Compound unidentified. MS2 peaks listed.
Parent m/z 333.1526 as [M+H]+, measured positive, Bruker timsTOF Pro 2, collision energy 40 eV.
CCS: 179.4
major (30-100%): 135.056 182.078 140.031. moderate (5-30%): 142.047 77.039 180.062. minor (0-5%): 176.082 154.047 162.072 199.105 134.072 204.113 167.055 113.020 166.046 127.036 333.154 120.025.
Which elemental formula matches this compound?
C17H18F2N4O
SMILES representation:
O=C(NC1CCN(c2ccc(F)cc2F)C1)c1cc(C2CC2)[nH]n1
